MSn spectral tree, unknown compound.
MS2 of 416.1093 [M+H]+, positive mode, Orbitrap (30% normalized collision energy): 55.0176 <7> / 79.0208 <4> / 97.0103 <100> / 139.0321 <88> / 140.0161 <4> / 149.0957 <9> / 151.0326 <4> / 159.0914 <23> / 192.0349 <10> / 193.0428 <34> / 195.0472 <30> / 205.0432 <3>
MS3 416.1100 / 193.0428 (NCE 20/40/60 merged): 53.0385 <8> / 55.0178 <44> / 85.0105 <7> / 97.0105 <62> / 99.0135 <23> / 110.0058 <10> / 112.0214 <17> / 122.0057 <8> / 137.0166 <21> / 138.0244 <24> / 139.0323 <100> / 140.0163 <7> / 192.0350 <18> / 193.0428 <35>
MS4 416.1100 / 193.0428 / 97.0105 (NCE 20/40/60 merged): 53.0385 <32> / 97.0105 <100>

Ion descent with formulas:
C20H22N3O3S2+, minus C11H13NO2S gives C9H9N2OS+, minus C4H4N2O gives C5H5S+
{"formula": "C20H21N3O3S2", "smiles": "O=S(=O)(c1ccc2c(c1)CCCC2)N1CC(c2nc(Cc3cccs3)no2)C1"}
